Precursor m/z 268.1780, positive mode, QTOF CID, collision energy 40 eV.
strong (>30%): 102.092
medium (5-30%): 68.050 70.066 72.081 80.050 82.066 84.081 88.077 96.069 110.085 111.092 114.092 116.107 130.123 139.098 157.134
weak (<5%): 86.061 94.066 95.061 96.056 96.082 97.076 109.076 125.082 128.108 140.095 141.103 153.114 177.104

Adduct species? [M+H]+. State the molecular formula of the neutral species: C12H21N5O2. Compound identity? 1-(2-methoxyethyl)-4-[(1-methyl-1H-1,2,3-triazol-4-yl)methyl]-1,4-diazepan-2-one. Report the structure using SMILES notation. Cn1cc(CN2CCCN(CCOC)C(=O)C2)nn1.
